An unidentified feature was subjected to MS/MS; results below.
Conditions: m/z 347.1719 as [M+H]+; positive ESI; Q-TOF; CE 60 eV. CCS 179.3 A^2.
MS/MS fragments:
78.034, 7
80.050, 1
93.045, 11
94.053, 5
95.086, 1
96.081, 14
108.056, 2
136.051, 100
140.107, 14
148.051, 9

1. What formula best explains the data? C17H22N4O4
2. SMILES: O=C(O)CCC1CCCN(C(=O)CCn2nc3ccccn3c2=O)C1
